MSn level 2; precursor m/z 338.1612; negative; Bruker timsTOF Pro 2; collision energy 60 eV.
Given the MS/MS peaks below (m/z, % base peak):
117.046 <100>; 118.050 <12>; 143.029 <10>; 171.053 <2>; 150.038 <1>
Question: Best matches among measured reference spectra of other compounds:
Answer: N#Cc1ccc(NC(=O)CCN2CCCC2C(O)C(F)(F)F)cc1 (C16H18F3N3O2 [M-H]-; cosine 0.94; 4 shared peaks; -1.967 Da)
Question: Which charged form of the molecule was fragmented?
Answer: [M-H]-
Question: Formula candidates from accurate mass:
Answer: C18H21N5O2 (-3.1 ppm), C11H26N5O5P (+3.9 ppm), C16H20F3N5 (+4.1 ppm); 31 CHNOPSFCl formulas within 10 ppm
Question: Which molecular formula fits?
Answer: C18H21N5O2
Question: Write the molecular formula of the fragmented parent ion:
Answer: C18H20N5O2-
Question: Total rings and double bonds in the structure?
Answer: 11
Question: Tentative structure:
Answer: Cc1noc(C2CCN(CCC(=O)Nc3ccccc3C#N)CC2)n1
